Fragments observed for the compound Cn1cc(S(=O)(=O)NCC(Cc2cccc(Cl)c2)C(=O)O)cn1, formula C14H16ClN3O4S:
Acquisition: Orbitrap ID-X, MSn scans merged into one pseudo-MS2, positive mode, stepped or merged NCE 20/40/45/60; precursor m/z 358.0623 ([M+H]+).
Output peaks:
strong (>30%): 165.0258 182.0525 183.0365
medium (5-30%): 42.0338 [C2H4N+] 79.0539 81.0696 88.0181 97.0395 138.0149 145.0065 156.0254 166.0211 174.0333
weak (<5%): 83.0602 155.0414
